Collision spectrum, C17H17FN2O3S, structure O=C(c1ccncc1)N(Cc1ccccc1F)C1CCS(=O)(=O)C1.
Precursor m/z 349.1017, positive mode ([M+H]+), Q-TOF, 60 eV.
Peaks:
109.046  999; 94.066  542; 79.042  476; 80.050  395; 93.058  257; 105.045  238; 83.030  184; 147.056  165
